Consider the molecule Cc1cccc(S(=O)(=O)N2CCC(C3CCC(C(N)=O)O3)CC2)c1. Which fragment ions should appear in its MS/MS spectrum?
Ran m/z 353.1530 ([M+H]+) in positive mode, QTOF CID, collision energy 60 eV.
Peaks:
110.036 Th / 133
125.069 Th / 140
134.020 Th / 1000
236.039 Th / 559
306.983 Th / 73
